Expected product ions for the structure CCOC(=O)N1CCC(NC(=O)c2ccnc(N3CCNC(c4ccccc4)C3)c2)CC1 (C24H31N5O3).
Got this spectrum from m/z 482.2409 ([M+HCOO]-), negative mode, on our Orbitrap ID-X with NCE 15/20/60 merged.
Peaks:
"436.235","100"; "238.135","58"; "236.120","2"; "183.092","29"; "132.082","14"; "130.065","2"
"107.061","7"; "93.045","6"; "44.998","48"; "41.998","3"
